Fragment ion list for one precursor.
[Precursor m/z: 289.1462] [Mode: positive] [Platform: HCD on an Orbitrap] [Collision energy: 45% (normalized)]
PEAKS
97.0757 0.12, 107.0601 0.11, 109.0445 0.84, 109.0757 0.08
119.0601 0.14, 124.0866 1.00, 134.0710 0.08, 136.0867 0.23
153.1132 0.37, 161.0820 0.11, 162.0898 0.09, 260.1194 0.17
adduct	[M+H]+
formula	C15H17FN4O
smiles	O=C(Cc1cccc(F)c1)Nc1cn[nH]c1C1CCNC1
